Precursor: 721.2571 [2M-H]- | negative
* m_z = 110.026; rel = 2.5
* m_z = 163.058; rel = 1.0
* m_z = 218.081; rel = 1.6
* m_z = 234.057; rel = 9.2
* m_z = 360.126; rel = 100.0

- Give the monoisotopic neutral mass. 361.1326
- What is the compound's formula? C19H20FNO5
- Canonical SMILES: O=C(O)C1(CNC(=O)c2ccc(COc3ccc(F)cc3)o2)CCCC1
- Which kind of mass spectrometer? Bruker timsTOF Pro 2
- Which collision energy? stepped 20/40/60 eV
- CCS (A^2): 262.5
